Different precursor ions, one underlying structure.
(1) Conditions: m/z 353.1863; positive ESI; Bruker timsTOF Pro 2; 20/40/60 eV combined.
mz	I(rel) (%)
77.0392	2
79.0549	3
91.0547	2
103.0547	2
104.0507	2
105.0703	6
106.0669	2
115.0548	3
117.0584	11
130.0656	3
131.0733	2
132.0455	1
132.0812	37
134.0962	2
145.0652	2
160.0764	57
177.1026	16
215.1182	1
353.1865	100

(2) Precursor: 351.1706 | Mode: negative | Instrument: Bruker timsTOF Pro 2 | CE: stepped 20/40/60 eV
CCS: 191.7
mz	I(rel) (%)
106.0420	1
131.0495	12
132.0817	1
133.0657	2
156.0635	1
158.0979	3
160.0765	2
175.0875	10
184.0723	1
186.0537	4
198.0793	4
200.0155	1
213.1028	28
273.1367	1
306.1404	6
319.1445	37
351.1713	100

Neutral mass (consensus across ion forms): 352.1790 from 353.1863 as [M+H]+; 352.1779 from 351.1706 as [M-H]-
FORMULA: C21H24N2O3
FRAGMENTS: from the [M+H]+ precursor, 177.1026 C10H13N2O+, 160.0764 C10H10NO+, 132.0812 C9H10N+, 117.0584 C8H7N+, 105.0703 C8H9+
SMILES: COCC1(NC(=O)c2ccc(C3CC3)nc2C)COc2ccccc2C1
